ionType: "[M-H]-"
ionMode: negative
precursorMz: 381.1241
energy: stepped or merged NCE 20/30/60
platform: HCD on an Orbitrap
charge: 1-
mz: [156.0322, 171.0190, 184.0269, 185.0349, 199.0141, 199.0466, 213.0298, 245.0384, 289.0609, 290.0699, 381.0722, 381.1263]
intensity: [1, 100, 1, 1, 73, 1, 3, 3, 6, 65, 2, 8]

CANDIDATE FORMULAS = C24H18N2O3 (-1.0 ppm), C10H20F5N6O2P (+2.2 ppm), C14H24FN2O7P (+2.3 ppm), C15H26O9S (+4.2 ppm); 66 CHNOPSFCl formulas within 5 ppm
FORMULA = C24H18N2O3
FRAGMENTS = 290.0699 C17H10N2O3-; 289.0609 C17H9N2O3-; 213.0298 C11H5N2O3-; 199.0141 C10H3N2O3-; 171.0190 C9H3N2O2-
SMILES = N#Cc1c[nH]c2cc(OCc3ccccc3)c(OCc3ccccc3)cc2c1=O
